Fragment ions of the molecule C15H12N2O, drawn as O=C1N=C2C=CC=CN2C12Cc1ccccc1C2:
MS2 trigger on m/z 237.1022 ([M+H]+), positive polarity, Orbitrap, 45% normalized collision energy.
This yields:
- 30-100%: 143.0492
- 5-30%: 115.0542, 95.0603, 96.0443, 219.0922, 121.0396
- 0-5%: 237.1028, 117.0698
